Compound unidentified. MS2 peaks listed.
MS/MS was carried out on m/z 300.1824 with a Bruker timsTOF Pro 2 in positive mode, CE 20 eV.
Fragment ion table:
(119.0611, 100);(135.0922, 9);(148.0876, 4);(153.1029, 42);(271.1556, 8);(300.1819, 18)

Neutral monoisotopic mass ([M+H]+): 300.1824 - 1.0073 = 299.1751 Da
Candidates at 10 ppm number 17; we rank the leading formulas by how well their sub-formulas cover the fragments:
C16H21N5O +1.7 ppm, 100%
C13H22FN5O2 -2.1 ppm, 100%
C14H26N3O2P -3.8 ppm, 100%
C13H25N5OS -9.6 ppm, 95%
Fragment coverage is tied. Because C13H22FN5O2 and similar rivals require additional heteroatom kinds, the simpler C16H21N5O is chosen (+1.7 ppm; RDBE 9).
The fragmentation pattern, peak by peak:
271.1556 C15H19N4O+, loss of CH3N
153.1029 C8H13N2O+, loss of C8H9N3
148.0876 C8H10N3+, loss of C8H12N2O
135.0922 C8H11N2+, loss of C8H11N3O
119.0611 C7H7N2+, loss of C9H15N3O
Output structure Cn1cc(CNCC2CCCOC2c2ccn[nH]2)cc1C#N, formula C16H21N5O.
